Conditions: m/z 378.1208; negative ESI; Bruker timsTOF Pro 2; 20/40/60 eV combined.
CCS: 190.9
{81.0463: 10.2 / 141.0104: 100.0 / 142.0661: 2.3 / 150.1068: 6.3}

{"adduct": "[M+HCOO]-", "candidate_formulas": "C13H18F3N5S (-2.7 ppm), C11H21F2NO8 (-2.8 ppm), C17H20ClN3O2 (-5.4 ppm), C14H23NO6S (-6.0 ppm), C12H19F4NO5 (+8.0 ppm); 53 CHNOPSFCl formulas within 10 ppm", "formula": "C17H20ClN3O2", "precursor_ion": "C18H21ClN3O4-", "fragments": "141.0104 C7H6ClO-, 81.0463 C4H5N2-", "groups": "amide; benzene ring; piperidine; pyrazole; aryl chloride", "smiles": "Cc1c(Cl)cccc1OCC(=O)N1CCCC(c2ccn[nH]2)C1", "name": "2-(3-chloro-2-methylphenoxy)-1-[3-(1H-pyrazol-5-yl)piperidin-1-yl]ethan-1-one"}
